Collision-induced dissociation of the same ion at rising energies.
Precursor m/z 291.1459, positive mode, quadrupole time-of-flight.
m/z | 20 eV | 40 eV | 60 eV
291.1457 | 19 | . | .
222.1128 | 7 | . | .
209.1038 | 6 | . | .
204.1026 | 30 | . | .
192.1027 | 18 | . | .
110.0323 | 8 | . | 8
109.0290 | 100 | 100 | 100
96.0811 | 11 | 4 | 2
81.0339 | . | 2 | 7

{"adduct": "[M+H]+", "fragments": "204.1026 C12H14NO2+, 192.1027 C11H14NO2+, 109.0290 C6H5O2+, 96.0811 C6H10N+", "formula": "C14H18N4O3", "smiles": "Cc1ccoc1C(=O)N1CCCC(O)(Cn2ccnn2)C1"}
